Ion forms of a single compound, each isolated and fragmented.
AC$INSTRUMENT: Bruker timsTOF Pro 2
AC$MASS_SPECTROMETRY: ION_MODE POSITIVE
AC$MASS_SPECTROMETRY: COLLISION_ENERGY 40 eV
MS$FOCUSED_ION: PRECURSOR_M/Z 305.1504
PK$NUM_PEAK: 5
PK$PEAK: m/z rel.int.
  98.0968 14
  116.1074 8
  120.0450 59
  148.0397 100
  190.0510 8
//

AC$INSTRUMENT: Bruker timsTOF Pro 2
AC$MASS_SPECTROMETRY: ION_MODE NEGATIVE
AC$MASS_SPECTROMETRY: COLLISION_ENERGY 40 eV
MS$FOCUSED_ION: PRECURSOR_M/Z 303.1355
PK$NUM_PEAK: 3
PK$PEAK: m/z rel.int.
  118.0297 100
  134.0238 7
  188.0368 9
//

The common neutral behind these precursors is 304.1431 from 305.1504 as [M+H]+, 304.1428 from 303.1355 as [M-H]-.
Formula	C16H20N2O4
Fragments	from the [M-H]- precursor, 188.0368 C10H6NO3-; 134.0238 C7H4NO2-; 118.0297 C7H4NO-
Smiles	C(C(=O)N1CCC(O)C(C)C1)C1Oc2ccccc2NC1=O
